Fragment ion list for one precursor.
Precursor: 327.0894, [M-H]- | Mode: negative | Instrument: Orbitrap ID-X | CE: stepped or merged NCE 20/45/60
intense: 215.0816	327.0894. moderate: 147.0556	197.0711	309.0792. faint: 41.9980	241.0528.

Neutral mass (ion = [M-H]-): 327.0894 + 1.0073 = 328.0967 Da.
Mass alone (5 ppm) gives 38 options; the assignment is C18H17ClN2O2, error -3.6 ppm, RDBE 11.
Candidate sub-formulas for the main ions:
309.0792 C18H14ClN2O-, loss of water (H2O)
215.0816 C12H11N2O2-, loss of C6H5Cl
197.0711 C12H9N2O-, loss of C6H7ClO
147.0556 C8H7N2O-, loss of C10H9ClO
Product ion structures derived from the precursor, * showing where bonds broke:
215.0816 *C(=O)Nc1cccc(NC(=O)C2CC2)c1C
ID: Cc1c(NC(=O)c2cccc(Cl)c2)cccc1NC(=O)C1CC1  FORMULA: C18H17ClN2O2
